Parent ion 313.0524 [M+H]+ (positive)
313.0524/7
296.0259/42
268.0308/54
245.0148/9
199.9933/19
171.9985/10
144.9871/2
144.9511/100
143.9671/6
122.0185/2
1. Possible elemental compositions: C9H13F5O4S (-1.1 ppm), C12H13ClN4O2S (+1.1 ppm), C12H12F4O3S (+2.5 ppm), C9H17Cl2F3N2S (+3.1 ppm), C7H14Cl2N8S (+3.9 ppm); 40 CHNOPSFCl formulas within 5 ppm
2. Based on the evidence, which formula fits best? C12H13ClN4O2S
3. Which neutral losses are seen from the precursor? H3N (ammonia) to 296.0259; CH3NO (formamide (or NH3 + CO)) to 268.0308
4. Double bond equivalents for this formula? 8
5. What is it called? 2-[(4-chlorothiophen-3-yl)formamido]-2-methyl-3-(1H-pyrazol-1-yl)propanamide
6. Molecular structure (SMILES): CC(Cn1cccn1)(NC(=O)c1cscc1Cl)C(N)=O
7. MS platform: Orbitrap ID-X
8. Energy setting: NCE 15/20/60 merged
